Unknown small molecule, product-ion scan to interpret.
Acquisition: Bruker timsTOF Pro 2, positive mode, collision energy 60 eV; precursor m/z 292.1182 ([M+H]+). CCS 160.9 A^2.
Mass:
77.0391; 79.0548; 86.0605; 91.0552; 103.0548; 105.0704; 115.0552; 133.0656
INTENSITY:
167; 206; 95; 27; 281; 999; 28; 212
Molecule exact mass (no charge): 291.1107. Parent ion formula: C15H18NO5+. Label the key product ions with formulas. 133.0656 C9H9O+, 105.0704 C8H9+, 103.0548 C8H7+. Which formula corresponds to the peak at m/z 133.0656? C9H9O+. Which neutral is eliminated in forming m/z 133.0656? C6H9NO4. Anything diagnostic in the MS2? 91.0552 = benzyl/tropylium, 77.0391 = phenyl. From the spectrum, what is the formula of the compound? C15H17NO5. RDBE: 8. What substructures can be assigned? carboxylic acid; amide; benzene ring; morpholine. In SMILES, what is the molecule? C(=O)(O)C1COCCN1C(=O)C1CCOc2ccccc21.
